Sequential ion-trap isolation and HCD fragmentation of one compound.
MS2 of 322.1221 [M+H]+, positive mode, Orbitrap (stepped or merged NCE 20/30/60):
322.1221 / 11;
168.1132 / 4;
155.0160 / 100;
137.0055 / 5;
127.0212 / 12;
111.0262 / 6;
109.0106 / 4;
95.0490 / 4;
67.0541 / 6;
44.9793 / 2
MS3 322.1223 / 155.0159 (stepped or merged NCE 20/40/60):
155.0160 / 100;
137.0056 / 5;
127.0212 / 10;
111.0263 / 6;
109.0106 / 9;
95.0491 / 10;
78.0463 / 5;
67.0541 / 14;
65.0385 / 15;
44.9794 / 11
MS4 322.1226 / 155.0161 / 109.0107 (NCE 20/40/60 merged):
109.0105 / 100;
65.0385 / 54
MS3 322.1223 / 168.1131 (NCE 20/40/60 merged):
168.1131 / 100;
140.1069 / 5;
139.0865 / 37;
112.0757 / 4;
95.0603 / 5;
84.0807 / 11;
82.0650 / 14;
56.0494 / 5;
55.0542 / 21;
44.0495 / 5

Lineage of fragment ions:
C15H20N3O3S+, minus C8H13N3O gives C7H7O2S+, minus CH2O2 gives C6H5S+
C15H20N3O3S+, minus C7H6O2S gives C8H14N3O+
Formula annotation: C15H19N3O3S. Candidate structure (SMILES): Cc1noc(C2CCCN(Cc3cc(C(=O)O)sc3C)C2)n1. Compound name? 5-methyl-4-{[3-(3-methyl-1,2,4-oxadiazol-5-yl)piperidin-1-yl]methyl}thiophene-2-carboxylic acid.
